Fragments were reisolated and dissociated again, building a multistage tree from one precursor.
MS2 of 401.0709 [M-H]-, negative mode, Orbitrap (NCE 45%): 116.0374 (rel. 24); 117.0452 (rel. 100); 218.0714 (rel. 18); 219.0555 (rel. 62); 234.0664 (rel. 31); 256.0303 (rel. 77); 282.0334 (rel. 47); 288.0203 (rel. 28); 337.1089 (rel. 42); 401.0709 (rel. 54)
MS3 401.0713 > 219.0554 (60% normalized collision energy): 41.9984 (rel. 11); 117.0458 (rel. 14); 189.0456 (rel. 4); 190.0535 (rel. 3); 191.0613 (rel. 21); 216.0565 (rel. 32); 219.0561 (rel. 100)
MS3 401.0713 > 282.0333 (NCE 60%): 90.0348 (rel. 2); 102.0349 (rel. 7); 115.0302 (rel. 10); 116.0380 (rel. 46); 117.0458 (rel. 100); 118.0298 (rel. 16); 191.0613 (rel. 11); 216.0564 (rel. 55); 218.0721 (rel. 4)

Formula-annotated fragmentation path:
C21H13N4O3S- -(C7H5NO)-> C14H8N3O2S-
Q: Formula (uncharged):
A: C21H14N4O3S
Q: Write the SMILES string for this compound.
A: c1ccccc1-c1noc(-c2cccc(S(=O)(=O)Nc3ccc(C#N)cc3)c2)n1
Q: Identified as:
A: N-(4-CYANOPHENYL)-3-(3-PHENYL-1,2,4-OXADIAZOL-5-YL)BENZENE-1-SULFONAMIDE
